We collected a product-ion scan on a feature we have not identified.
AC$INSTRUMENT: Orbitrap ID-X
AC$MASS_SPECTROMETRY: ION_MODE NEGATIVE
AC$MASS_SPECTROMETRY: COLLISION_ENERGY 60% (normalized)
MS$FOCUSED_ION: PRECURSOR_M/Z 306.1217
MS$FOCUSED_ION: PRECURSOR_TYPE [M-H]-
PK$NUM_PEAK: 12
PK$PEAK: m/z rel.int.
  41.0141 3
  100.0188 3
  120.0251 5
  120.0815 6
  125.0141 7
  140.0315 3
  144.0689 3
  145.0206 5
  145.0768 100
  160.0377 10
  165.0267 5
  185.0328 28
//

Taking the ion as [M-H]-, the neutral mass is 306.1217 + 1.0073 = 307.1290 Da.
Only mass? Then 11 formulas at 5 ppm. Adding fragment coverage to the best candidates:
C14H13N9 -1.4 ppm, 90%
C16H16F3N3 -2.1 ppm, 100%
C13H17N5O4 +3.0 ppm, 68%
C11H19F2N5OS +3.7 ppm, 67%
C16H16F3N3 accounts for m/z 165.0267 as C8H3F2N2-, something the runner-up C14H13N9 cannot do.
In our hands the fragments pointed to C16H16F3N3: -2.1 ppm, RDBE 9.
Identify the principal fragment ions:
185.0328 C8H4F3N2-, loss of C8H11N
165.0267 C8H3F2N2-, loss of C8H12FN
145.0768 C9H9N2-, loss of C7H6F3N
145.0206 C8H2FN2-, loss of C8H13F2N
120.0815 C8H10N-, loss of C8H5F3N2
Rough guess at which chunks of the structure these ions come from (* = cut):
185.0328 *C(N)=Nc1ccccc1C(F)(F)F
145.0768 *N=C(*)Nc1cc(C)cc(C)c1
120.0815 *Nc1cc(C)cc(C)c1
Top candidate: 1A-116, C16H16F3N3, SMILES Cc1cc(C)cc(NC(N)=Nc2ccccc2C(F)(F)F)c1
